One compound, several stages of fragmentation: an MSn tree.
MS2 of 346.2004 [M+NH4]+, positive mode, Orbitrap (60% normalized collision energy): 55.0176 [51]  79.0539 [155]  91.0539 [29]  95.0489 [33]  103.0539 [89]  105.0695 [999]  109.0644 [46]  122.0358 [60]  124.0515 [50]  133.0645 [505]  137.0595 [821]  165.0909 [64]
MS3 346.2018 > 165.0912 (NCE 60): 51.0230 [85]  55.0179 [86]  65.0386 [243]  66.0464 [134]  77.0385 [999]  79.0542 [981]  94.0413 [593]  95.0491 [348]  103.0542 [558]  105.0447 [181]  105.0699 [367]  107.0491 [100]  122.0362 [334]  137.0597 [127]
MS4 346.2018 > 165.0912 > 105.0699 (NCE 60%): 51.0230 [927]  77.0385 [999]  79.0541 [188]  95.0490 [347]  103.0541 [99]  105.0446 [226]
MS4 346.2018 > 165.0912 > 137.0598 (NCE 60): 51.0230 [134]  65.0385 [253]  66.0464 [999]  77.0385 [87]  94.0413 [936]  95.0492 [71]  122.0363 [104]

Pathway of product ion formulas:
C20H28NO4+ -(C10H15NO2)-> C10H13O2+ -(C2H4O2)-> C8H9+
C20H28NO4+ -(C10H15NO2)-> C10H13O2+ -(C2H4)-> C8H9O2+
Molecular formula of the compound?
C20H24O4
Candidate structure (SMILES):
C=CCc1ccc(OC(C)Cc2ccc(O)c(OC)c2)c(OC)c1
